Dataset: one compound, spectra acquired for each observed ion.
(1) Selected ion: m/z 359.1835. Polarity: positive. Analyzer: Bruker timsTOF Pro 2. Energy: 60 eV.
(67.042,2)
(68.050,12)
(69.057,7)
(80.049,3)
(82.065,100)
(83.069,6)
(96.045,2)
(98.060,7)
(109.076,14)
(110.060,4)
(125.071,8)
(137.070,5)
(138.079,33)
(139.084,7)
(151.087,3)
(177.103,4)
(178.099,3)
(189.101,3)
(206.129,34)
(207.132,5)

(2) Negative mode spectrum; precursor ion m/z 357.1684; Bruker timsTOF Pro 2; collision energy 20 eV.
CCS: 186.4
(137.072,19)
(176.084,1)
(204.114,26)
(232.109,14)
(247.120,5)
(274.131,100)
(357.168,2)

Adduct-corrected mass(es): 358.1762 from 359.1835 as [M+H]+; 358.1757 from 357.1684 as [M-H]-.
Q: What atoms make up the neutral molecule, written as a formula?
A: C17H22N6O3
Q: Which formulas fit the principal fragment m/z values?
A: from the [M+H]+ precursor, 206.129 C11H16N3O+, 125.071 C6H9N2O+, 109.076 C6H9N2+, 82.065 C5H8N+, 68.050 C4H6N+
Q: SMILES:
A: CCc1cc(O)nc(CN2CCCC2c2nc(C(=O)NC3CC3)no2)n1
